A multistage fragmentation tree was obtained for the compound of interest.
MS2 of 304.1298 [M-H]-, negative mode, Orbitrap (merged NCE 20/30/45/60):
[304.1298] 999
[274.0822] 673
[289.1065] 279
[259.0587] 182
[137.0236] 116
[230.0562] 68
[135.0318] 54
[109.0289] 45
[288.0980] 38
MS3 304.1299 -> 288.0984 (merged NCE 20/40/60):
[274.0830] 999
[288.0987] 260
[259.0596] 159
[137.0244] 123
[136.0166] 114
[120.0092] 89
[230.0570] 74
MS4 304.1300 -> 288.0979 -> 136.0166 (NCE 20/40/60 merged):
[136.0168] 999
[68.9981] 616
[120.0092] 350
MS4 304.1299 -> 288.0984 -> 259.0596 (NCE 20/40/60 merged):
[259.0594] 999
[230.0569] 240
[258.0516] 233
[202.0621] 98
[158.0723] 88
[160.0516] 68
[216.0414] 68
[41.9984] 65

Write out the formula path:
C15H18N3O4- -(CH4)-> C14H14N3O4- -(C2H5)-> C12H9N3O4-
Formula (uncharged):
C15H19N3O4
Structure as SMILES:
n1(C)nc(C)cc1NC(=O)c1cc(OC)c(OC)c(OC)c1
